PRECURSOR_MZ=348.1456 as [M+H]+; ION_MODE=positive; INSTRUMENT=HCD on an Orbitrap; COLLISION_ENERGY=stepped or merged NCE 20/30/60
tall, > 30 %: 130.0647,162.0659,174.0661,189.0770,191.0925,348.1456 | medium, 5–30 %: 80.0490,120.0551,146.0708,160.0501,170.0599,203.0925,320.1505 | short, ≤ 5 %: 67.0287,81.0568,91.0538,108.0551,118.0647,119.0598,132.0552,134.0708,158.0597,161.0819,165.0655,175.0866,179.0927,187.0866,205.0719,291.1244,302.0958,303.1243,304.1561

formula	C19H17N5O2
smiles	O=C(Cc1c[nH]c2ccccc12)N1CCc2nc3cc[nH]n3c(=O)c2C1
